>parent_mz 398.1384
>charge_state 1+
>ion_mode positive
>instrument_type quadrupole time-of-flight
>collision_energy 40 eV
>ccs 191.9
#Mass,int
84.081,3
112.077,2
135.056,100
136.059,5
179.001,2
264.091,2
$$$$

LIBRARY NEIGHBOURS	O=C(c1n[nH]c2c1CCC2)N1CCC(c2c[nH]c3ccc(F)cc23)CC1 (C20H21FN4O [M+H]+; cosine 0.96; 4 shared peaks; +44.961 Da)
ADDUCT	[M+H]+
FORMULA	C20H20ClN5O2
SMILES	Cc1cc(NC(=O)N2CCCC(c3nc(-c4ccc(Cl)cc4)no3)C2)ccn1
